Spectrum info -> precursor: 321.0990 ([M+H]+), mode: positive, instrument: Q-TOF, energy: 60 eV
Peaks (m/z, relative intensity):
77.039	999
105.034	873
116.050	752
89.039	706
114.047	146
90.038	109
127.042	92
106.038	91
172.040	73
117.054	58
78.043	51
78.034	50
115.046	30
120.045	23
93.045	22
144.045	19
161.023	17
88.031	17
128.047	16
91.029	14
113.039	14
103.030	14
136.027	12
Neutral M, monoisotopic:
320.0909
Which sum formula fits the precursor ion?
C17H13N4O3+
Major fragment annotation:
127.042 C9H5N+, 116.050 C8H6N+, 77.039 C6H5+
Any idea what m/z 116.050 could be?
C8H6N+
If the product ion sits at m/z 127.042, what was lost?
C8H8N3O3
Notable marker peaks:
77.039 = phenyl
Neutral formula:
C17H12N4O3
How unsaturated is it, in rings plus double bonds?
14
Annotated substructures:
methoxy; benzene ring; pyridine
Which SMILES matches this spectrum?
COc1ncccc1-c1noc(-c2cc(-c3ccccc3)on2)n1
